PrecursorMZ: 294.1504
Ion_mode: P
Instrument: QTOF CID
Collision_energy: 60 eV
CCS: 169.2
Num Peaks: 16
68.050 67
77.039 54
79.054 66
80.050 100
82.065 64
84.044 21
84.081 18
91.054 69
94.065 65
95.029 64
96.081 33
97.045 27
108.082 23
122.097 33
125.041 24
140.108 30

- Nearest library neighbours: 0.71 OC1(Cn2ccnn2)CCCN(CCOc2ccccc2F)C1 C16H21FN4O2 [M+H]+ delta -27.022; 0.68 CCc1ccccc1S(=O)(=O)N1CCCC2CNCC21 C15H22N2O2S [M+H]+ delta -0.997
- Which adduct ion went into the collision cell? [M+H]+
- MONOISOTOPIC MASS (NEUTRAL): 293.1427
- Candidate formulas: C16H20FNO3 (+1.4 ppm), C14H22F3NS (+2.1 ppm), C14H17F2N5 (-7.1 ppm); 18 CHNOPSFCl formulas within 10 ppm
- MolecularFormula: C16H20FNO3
- What's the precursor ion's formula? C16H21FNO3+
- Main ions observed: 91.054 C7H7+; 80.050 C5H6N+; 68.050 C4H6N+
- Annotation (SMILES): O=C(COc1cccc(F)c1)N1CC2CCCC(C1)C2O
